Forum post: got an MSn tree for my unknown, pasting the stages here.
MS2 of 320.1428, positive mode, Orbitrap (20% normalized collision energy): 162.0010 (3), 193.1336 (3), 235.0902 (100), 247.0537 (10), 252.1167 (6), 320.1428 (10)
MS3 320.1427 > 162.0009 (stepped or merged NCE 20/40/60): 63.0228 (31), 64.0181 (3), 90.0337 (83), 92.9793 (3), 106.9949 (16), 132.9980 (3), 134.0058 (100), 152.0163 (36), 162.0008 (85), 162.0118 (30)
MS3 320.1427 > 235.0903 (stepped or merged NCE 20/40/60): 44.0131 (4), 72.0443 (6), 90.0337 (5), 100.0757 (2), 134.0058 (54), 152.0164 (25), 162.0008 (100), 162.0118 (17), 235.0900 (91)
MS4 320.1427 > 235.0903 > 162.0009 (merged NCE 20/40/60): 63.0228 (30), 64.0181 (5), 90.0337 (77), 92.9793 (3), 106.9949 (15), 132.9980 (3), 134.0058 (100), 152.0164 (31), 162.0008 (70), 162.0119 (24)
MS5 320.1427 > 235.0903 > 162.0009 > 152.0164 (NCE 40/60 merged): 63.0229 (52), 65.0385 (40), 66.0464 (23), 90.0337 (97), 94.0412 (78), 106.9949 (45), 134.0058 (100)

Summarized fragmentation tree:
C16H22N3O2S+ -(C8H18N2O)-> C8H4NOS+
C16H22N3O2S+ -(C4H7NO)-> C12H15N2OS+ -(C4H11N)-> C8H4NOS+
What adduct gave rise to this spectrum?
[M+H]+
Elemental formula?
C16H21N3O2S
Give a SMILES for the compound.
CCN(CC)C(=O)c1cccc(NC(=S)NC(=O)C2CC2)c1
